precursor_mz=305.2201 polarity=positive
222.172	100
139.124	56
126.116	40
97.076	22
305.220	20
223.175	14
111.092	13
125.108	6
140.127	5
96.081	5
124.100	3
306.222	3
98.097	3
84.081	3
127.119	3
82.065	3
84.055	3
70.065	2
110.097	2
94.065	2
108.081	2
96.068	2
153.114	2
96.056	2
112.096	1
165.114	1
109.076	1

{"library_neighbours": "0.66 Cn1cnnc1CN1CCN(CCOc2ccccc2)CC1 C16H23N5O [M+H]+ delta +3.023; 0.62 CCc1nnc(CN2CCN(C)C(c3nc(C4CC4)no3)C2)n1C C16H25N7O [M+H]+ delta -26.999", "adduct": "[M+H]+", "candidate_formulas": "C14H24N8 (+1.4 ppm), C13H29ClN6 (-4.6 ppm), C13H28N4O4 (+5.8 ppm), C18H28N2O2 (-7.4 ppm); 7 CHNOPSFCl formulas within 10 ppm", "formula": "C14H24N8", "precursor_ion": "C14H25N8+", "fragments": "222.172 C11H20N5+, 139.124 C8H15N2+, 126.116 C7H14N2+, 125.108 C7H13N2+, 124.100 C7H12N2+, 111.092 C6H11N2+, 98.097 C6H12N+, 96.081 C6H10N+", "groups": "tertiary amine, piperazine", "smiles": "CC1CN(Cc2ncnn2C)CC(C)N1Cc1ncnn1C", "name": "2,6-dimethyl-1,4-bis[(1-methyl-1H-1,2,4-triazol-5-yl)methyl]piperazine", "instrument": "Bruker timsTOF Pro 2", "collision_energy": "stepped 20/40/60 eV", "ccs": "170.6"}
